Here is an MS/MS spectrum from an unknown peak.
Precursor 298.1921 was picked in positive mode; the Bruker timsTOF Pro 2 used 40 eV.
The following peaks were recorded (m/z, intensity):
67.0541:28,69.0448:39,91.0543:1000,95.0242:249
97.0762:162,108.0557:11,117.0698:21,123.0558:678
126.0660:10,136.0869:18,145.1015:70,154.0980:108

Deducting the [M+H]+ adduct from the precursor gives 298.1921 - 1.0073 = 297.1848 Da.
Mass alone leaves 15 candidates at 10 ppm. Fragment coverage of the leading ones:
C15H24FN3O2 -1.5 ppm, 100%
C18H23N3O +2.4 ppm, 100%
C11H20FN9 +7.6 ppm, 56%
C15H27N3OS -9.0 ppm, 100%
Tied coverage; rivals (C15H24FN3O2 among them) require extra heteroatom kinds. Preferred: C18H23N3O, +2.4 ppm, RDBE 9.
Fragment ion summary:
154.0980 C7H12N3O+, loss of C11H12
145.1015 C11H13+, loss of C7H11N3O
123.0558 C6H7N2O+, loss of C12H17N
97.0762 C5H9N2+, loss of C13H15NO
95.0242 C4H3N2O+, loss of C14H21N
91.0543 C7H7+, loss of C11H17N3O; benzyl/tropylium
69.0448 C3H5N2+, loss of C15H19NO
Annotated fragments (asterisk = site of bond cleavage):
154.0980 *N(C)C(=O)c1cnn(CC)c1
145.1015 *C1CCCC1c1ccccc1
123.0558 *C(=O)c1cnn(CC)c1
97.0762 *c1cnn(CC)c1
The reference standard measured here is 1-ethyl-N-methyl-N-(2-phenylcyclopentyl)-1H-pyrazole-4-carboxamide, C18H23N3O, CCn1cc(C(=O)N(C)C2CCCC2c2ccccc2)cn1.
